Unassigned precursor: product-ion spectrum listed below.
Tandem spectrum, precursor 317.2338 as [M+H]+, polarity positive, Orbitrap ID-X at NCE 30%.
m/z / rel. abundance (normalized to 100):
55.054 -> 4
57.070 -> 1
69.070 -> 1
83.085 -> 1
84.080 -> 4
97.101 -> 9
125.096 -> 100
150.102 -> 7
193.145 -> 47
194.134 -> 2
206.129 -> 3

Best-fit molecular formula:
C18H28N4O
Annotation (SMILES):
C1CN(c2nc(C)cc(C)n2)CCN1C(=O)C1C(C)(C)C1(C)C
